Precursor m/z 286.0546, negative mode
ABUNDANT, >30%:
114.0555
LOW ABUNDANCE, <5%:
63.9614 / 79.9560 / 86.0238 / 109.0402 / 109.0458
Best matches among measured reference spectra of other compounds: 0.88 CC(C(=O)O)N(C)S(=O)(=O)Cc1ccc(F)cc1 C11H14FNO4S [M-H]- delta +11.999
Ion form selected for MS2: [M-H]-
Which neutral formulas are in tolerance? C12H14FNO4S (-3.1 ppm), C10H8F3N5O2 (-3.9 ppm), C9H14N5O2PS (+4.5 ppm), C13H12F3NOS (+9.4 ppm), C8H13F3N3O3P (-9.7 ppm); 38 CHNOPSFCl formulas within 10 ppm
Chemical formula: C12H14FNO4S
Assigned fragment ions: 114.0555 C5H8NO2-, 79.9560 O3S-, 63.9614 O2S-
Which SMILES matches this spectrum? O=C(O)C1CCCN1S(=O)(=O)Cc1ccc(F)cc1
Instrument: Bruker timsTOF Pro 2
CE: 60 eV
Collision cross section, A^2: 168.9
